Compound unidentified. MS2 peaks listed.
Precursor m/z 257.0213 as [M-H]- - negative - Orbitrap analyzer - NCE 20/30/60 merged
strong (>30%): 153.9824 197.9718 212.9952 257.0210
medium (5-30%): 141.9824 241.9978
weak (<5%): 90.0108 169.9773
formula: C11H11ClO5
smiles: COc1cc2c(c(O)c1Cl)C(=O)OC(C)C2O
name: 4-hydroxy-6-methoxy-7-chloromellein
